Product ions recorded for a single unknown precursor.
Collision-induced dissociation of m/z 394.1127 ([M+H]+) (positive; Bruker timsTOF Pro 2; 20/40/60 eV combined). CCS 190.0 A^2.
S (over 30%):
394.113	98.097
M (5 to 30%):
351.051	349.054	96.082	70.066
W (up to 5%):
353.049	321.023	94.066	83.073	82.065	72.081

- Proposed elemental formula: C16H25Cl2N3O2S
- Groups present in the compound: tertiary amine, sulfonamide, benzene ring, piperidine, aryl chloride
- Structure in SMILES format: CN(C)CCN(C1CCN(C)CC1)S(=O)(=O)c1ccc(Cl)c(Cl)c1
